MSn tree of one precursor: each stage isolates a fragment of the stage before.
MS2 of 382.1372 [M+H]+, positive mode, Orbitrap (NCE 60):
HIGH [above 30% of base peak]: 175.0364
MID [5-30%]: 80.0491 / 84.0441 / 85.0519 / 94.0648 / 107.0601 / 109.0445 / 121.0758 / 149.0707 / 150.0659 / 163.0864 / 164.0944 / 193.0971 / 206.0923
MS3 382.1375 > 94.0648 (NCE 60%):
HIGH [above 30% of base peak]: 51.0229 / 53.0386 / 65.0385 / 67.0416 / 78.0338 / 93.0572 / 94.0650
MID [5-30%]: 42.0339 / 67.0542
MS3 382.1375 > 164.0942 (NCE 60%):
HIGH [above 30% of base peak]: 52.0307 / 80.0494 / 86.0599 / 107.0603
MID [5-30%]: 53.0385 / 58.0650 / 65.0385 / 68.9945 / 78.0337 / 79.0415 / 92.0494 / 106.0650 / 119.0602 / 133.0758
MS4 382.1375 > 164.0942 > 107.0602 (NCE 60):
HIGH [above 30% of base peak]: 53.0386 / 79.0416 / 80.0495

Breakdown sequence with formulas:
C18H19F3N3O3+ -(C12H11F3N2O3)-> C6H8N+
C18H19F3N3O3+ -(C9H7F3NO2)-> C9H12N2O+ -(C3H5O)-> C6H7N2+
Question: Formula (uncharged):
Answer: C18H18F3N3O3
Question: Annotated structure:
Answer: O=C(NCc1ccc(OC(F)(F)F)cc1)c1cncc(N2CCOCC2)c1
